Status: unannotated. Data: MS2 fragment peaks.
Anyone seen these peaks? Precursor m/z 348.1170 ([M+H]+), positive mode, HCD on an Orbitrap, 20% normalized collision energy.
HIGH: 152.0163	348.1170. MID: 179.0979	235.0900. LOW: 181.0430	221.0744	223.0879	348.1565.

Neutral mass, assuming [M+H]+: 348.1170 - 1.0073 = 347.1097 Da.
formula_candidates=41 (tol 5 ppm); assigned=C17H18FN3O2S; error=-1.9 ppm; rdbe=10
Taking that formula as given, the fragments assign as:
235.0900 C12H15N2OS+, loss of C5H4FNO
179.0979 C10H12FN2+, loss of C7H7NO2S
152.0163 C7H6NOS+, loss of C10H13FN2O
These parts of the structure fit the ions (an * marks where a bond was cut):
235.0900 *CC1CCN(C(=O)c2cccnc2SC)C1
152.0163 *C(=O)c1cccnc1SC
We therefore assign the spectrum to CSc1ncccc1C(=O)N1CCC(COc2ccc(F)cn2)C1, a compound of formula C17H18FN3O2S.
